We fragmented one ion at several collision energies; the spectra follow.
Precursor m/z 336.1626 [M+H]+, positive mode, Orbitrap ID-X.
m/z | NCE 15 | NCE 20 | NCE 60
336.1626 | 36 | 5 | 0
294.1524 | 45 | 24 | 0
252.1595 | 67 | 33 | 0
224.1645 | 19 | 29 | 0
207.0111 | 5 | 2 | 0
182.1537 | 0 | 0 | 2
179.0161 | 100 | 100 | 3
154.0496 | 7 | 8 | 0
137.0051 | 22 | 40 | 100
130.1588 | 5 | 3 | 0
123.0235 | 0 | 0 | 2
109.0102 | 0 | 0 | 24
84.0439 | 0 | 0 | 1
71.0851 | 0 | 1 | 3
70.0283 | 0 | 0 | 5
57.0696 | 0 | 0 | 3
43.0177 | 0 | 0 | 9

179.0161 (C9H7O2S+) dominates at low energy and 137.0051 (C7H5OS+) at high energy.
FRAGMENTS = 294.1524 C16H24NO2S+, 252.1595 C14H22NO3+, 224.1645 C13H22NO2+, 179.0161 C9H7O2S+, 137.0051 C7H5OS+, 109.0102 C6H5S+
FORMULA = C18H25NO3S
SMILES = CCCCC(CC)CN1C(=O)C(O)=C(C(C)=O)C1c1cccs1
